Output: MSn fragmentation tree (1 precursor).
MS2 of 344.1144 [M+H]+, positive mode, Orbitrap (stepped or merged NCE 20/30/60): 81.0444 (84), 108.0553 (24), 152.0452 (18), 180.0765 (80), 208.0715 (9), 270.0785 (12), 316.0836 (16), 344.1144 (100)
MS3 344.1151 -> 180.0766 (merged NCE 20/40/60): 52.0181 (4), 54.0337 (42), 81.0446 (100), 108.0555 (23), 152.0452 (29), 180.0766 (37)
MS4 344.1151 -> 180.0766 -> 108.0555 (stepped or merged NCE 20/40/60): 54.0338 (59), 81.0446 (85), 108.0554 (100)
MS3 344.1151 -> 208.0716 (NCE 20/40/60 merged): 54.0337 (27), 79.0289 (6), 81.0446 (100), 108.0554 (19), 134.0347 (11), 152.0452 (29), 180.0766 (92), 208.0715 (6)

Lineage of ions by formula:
C16H15FN5O3+ -(C8H5FN2O)-> C8H10N3O2+ -(C3H4O2)-> C5H6N3+
- Molecular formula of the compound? C16H14FN5O3
- Putative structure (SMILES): CCOC(=O)CNc1ncncc1-c1nc(-c2ccccc2F)no1
